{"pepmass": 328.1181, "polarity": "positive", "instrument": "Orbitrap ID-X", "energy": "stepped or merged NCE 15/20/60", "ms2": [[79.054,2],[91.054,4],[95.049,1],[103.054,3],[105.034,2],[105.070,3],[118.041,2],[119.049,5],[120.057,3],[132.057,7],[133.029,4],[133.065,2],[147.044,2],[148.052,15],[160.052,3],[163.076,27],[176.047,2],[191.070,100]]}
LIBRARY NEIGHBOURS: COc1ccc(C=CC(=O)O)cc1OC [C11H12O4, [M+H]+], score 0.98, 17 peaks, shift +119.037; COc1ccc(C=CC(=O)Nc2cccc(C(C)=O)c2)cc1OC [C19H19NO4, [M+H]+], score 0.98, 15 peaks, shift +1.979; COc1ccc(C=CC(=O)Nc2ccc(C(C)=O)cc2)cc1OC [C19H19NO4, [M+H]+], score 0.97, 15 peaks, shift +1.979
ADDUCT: [M+H]+
CANDIDATE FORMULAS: C18H17NO5 (+0.5 ppm), C13H20F3NO3S (-2.4 ppm), C10H21N3O7S (+2.5 ppm), C11H14F5N5O (-3.1 ppm), C19H18FNOS (+4.6 ppm); 23 CHNOPSFCl formulas within 5 ppm
FORMULA: C18H17NO5
FRAGMENTS: 191.070 C11H11O3+, 163.076 C10H11O2+, 148.052 C9H8O2+, 133.029 C8H5O2+, 132.057 C9H8O+, 119.049 C8H7O+, 103.054 C8H7+, 91.054 C7H7+
RDBE: 11
SMILES: COc1ccc(C=CC(=O)Nc2ccccc2C(=O)O)cc1OC
NAME: tranilast
